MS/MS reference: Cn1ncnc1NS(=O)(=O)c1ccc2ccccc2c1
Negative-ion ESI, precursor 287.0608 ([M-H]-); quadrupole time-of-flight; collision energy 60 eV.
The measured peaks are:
#m/z|int
66.010|18
95.036|100
96.045|32
97.053|54
115.055|18
127.056|24
143.051|44
167.062|89
